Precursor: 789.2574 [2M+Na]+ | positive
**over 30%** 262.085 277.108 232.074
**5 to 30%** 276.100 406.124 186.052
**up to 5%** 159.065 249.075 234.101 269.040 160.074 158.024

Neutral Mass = 383.1333
Formula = C22H19F2NO3
Fragments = 276.100 C16H15NNaO2+
Rdbe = 13
Groups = amide; benzene ring; aryl fluoride
Name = 2-(2,4-difluorophenoxy)-N-(2-ethoxyphenyl)-2-phenylacetamide
Smiles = O(c1ccc(F)cc1F)C(C(=O)Nc1ccccc1OCC)c1ccccc1
Instrument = Bruker timsTOF Pro 2
Collision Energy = 60 eV
Ccs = 274.0
